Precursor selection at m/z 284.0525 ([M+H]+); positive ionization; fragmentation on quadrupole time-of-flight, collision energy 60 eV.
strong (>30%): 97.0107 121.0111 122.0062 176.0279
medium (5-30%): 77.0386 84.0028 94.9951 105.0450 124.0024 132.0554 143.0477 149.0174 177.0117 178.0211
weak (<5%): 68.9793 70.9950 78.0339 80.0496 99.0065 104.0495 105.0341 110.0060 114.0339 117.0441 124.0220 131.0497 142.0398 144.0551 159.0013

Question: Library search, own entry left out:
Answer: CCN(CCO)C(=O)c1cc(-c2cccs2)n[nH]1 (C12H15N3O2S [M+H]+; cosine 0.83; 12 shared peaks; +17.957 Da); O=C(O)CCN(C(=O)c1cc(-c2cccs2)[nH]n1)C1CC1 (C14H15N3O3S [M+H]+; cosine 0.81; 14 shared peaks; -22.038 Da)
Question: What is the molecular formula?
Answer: C11H13N3O2S2
Question: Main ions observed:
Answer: 177.0117 C8H5N2OS+; 176.0279 C8H6N3S+; 149.0174 C7H5N2S+
Question: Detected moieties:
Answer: amide; thiophene; pyrazole
Question: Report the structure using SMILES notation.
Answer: n1[nH]c(C(=O)NCCS(C)=O)cc1-c1cccs1
